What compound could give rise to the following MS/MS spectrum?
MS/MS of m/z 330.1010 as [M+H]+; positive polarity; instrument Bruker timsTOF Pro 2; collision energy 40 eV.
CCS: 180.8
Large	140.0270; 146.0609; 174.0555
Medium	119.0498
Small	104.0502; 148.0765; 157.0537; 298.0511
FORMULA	C17H16ClN3O2
GROUPS	amide; methoxy; benzene ring; pyridine; indole; aryl chloride
SMILES	C(C)(NC(=O)c1cc2cc(OC)ccc2[nH]1)c1ccc(Cl)cn1
NAME	N-[(1S)-1-(5-chloropyridin-2-yl)ethyl]-5-methoxy-1H-indole-2-carboxamide
